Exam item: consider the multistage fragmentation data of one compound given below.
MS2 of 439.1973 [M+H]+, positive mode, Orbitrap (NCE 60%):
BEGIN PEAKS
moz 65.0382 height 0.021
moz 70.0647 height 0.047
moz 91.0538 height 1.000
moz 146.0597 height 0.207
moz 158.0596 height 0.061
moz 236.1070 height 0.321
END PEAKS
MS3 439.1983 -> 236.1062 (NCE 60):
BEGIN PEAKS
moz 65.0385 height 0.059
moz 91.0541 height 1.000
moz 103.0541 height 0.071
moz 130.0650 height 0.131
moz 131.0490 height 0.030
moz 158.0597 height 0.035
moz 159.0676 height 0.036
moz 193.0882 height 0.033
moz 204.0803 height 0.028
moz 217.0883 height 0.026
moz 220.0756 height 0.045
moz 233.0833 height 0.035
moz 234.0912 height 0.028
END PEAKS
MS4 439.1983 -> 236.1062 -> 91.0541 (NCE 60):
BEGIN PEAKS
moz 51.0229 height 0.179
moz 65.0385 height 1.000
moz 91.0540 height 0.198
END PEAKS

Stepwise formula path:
C23H27N4O5+ -(C7H13N3O4)-> C16H14NO+ -(C9H7NO)-> C7H7+
- Chemical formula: C23H26N4O5
- Annotated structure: NC(=O)NCCCC(NC(=O)Cn1ccc2ccc(OCc3ccccc3)cc21)C(=O)O
- Best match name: EiM08-12174
